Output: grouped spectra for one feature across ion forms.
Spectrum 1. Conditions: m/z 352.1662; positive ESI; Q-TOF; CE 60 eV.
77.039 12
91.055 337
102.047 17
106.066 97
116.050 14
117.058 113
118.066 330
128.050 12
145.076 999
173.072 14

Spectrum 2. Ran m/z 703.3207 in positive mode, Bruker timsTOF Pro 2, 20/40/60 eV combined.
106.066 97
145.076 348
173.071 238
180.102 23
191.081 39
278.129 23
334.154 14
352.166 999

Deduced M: 351.1589 from 352.1662 as [M+H]+; 351.1567 from 703.3207 as [2M+H]+.
1. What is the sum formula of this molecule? C20H21N3O3
2. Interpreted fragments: from the [M+H]+ precursor, 145.076 C9H9N2+, 118.066 C8H8N+, 117.058 C8H7N+, 106.066 C7H8N+, 91.055 C7H7+
3. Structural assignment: CC(Cc1ccc(NC(=O)Cc2nn(C)c3ccccc23)cc1)C(=O)O
4. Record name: 2-methyl-3-{4-[2-(1-methyl-1H-indazol-3-yl)acetamido]phenyl}propanoic acid
